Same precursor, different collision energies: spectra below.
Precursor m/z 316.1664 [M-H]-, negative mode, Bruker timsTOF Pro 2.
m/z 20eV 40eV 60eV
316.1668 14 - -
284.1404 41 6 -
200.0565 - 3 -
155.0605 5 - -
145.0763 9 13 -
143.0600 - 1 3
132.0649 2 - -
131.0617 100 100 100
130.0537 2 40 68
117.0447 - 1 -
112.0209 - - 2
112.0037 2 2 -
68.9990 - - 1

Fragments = 284.1404 C16H18N3O2-; 145.0763 C9H9N2-; 131.0617 C8H7N2-; 130.0537 C8H6N2-
Formula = C17H23N3O3
Smiles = Cc1nc2ccccc2n1CC(=O)NC(CC(C)C)C(=O)OC
